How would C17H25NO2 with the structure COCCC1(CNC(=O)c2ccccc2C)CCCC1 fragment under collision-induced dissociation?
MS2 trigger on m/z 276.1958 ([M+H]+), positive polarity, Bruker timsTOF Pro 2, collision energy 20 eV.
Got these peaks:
m=91.055 h=6 (C7H7+)
m=119.050 h=100 (C8H7O+)
m=136.076 h=4 (C8H10NO+)
m=244.170 h=55 (C16H22NO+)
m=276.197 h=28 (C17H26NO2+)
CCS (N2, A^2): 166.0
